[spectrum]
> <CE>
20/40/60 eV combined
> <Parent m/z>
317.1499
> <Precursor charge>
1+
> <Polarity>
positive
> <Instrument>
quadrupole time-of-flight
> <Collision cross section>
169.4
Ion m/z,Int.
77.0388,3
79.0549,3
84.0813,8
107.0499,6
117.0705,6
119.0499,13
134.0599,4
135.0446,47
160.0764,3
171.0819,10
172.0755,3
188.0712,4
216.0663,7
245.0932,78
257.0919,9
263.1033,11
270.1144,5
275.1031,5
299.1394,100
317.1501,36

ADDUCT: [M+H]+
FORMULA: C17H20N2O4
SMILES: O=C(O)c1cccc(CNC(=O)C2CC(=O)N(CC3CC3)C2)c1
